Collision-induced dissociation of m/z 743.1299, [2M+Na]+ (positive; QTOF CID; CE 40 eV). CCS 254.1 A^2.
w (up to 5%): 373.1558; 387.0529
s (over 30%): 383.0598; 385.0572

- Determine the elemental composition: C18H17ClN2O2S
